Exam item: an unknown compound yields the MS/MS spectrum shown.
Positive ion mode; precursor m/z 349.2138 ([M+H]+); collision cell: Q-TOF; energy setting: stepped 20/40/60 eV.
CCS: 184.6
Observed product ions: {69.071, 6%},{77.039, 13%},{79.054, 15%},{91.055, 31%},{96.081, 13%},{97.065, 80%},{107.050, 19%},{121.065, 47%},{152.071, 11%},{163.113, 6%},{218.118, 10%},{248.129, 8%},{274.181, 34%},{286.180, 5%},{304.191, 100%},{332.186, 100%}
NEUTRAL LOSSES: H3N (ammonia) to 332.186; CH3NO (formamide (or NH3 + CO)) to 304.191
FORMULA: C19H28N2O4
SMILES: CCC(C)c1ccccc1OCC(=O)NCC1(C(N)=O)CCOCC1
